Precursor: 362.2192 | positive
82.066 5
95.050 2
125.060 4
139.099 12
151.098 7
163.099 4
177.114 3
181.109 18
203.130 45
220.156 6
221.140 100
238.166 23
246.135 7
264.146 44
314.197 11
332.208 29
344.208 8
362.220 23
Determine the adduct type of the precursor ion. [M+H]+
Which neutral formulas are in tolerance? C18H27N5O3 (+1.5 ppm), C17H31NO7 (+5.2 ppm), C18H30ClF2N3 (+6.3 ppm), C15H28F5N3O (-9.2 ppm); 25 CHNOPSFCl formulas within 10 ppm
Which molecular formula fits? C18H27N5O3
Structure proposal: CN(C)c1cc(N2CC(O)CC2CNC(=O)CC2=CCOCC2)ncn1
Instrument: Bruker timsTOF Pro 2
Collision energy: 40 eV
Collision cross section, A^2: 192.3
